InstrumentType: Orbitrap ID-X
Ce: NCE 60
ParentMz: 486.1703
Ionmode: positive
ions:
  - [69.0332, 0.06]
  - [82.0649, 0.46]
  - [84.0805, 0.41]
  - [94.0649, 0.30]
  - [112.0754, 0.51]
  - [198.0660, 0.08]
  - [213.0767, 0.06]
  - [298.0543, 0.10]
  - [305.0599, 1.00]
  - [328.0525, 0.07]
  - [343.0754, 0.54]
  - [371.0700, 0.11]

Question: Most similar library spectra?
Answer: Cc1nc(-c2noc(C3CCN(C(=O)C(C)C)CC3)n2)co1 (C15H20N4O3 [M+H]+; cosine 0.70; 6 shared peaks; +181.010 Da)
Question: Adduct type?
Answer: [M+H]+
Question: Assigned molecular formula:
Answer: C24H25ClFN5O3
Question: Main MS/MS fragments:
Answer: 343.0754 C17H13ClFN4O+; 305.0599 C14H11ClFN4O+; 298.0543 C16H10ClFN3+; 198.0660 C11H8N3O+; 112.0754 C6H10NO+; 94.0649 C6H8N+; 84.0805 C5H10N+; 82.0649 C5H8N+
Question: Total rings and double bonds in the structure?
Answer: 14
Question: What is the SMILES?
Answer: CN(C)CC=CC(=O)Nc1cc2c(Nc3ccc(F)c(Cl)c3)ncnc2cc1OC1CCOC1
Question: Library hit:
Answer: Afatinib
